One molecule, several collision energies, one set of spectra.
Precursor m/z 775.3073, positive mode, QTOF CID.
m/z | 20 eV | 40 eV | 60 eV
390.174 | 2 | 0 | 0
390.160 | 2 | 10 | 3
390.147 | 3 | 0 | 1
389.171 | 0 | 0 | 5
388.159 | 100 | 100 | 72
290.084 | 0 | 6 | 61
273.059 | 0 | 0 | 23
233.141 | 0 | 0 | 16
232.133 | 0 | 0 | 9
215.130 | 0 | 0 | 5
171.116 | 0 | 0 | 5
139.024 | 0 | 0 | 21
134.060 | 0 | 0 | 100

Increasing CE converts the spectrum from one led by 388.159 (C21H26NO4S+) to one led by 134.060 (C8H8NO+).
Adduct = [2M+H]+
Fragments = 388.159 C21H26NO4S+; 290.084 C15H16NO3S+; 273.059 C15H13O3S+; 134.060 C8H8NO+
Formula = C21H25NO4S
Smiles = Cc1ccc(S(=O)(=O)Cc2ccc(C(=O)NC3CCC(O)CC3)cc2)cc1
